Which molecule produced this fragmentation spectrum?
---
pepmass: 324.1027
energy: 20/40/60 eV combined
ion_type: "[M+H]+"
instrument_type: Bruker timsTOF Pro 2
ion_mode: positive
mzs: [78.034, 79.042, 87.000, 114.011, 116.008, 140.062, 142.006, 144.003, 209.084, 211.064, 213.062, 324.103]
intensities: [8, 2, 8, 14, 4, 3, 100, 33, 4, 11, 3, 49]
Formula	C14H15ClFN5O
Smiles	Cn1cc(Cl)cc1C(=O)N1CCN(c2cc(F)ncn2)CC1
